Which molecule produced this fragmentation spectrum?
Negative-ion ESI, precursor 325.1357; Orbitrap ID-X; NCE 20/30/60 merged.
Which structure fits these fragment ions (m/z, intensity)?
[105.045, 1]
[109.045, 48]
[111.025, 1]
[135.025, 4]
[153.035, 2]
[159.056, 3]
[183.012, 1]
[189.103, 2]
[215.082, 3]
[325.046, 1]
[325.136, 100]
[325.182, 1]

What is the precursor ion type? [M-H]-. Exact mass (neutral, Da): 326.1431. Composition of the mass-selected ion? C19H18FN2O2-. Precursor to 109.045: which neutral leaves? C12H12N2O2. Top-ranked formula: C19H19FN2O2. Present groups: amide; lactam; benzene ring; aryl fluoride. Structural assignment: O=C(Cc1ccc(F)cc1)Nc1ccc(N2CCCCC2=O)cc1.
